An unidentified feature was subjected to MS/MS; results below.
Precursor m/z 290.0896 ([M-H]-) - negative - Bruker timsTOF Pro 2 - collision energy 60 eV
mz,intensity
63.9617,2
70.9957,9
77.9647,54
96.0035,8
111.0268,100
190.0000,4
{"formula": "C12H21NO3S2", "smiles": "CCC(C)C(O)CNS(=O)(=O)c1cc(C)c(C)s1"}
